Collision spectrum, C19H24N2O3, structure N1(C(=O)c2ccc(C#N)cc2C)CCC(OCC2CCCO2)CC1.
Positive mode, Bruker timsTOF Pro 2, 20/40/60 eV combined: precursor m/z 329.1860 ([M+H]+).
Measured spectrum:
329.1863 ... 14 "C19H25N2O3+"
280.1088 ... 3
237.0660 ... 8
227.1182 ... 54 "C14H15N2O+"
144.0449 ... 100 "C9H6NO+"
116.0499 ... 50 "C8H6N+"
89.0387 ... 12 "C7H5+"
